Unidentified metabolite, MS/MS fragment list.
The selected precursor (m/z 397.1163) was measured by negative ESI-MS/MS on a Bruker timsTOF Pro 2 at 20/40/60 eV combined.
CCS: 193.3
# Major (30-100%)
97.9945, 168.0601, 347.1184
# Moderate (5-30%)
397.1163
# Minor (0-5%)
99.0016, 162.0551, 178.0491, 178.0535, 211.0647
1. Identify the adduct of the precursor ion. [M-H]-
2. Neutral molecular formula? C17H20F2N4O3S
3. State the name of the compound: N-{[2-(difluoromethoxy)-4-methoxyphenyl]methyl}-4-(1,3-thiazol-2-yl)piperazine-1-carboxamide
4. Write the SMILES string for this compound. COc1ccc(CNC(=O)N2CCN(c3nccs3)CC2)c(OC(F)F)c1
